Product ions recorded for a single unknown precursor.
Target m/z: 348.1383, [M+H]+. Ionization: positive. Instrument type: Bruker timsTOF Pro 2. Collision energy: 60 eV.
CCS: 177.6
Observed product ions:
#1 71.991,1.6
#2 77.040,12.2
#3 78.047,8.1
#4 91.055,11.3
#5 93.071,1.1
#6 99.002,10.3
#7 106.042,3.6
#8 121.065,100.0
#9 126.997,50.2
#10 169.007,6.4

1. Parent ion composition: C17H22N3O3S+
2. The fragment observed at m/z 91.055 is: C7H7+
3. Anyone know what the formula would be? C17H21N3O3S
4. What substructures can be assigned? amide; methoxy; benzene ring; thiazole
5. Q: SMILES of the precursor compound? COc1ccc(CCC(C)NC(=O)c2csc(NC(C)=O)n2)cc1
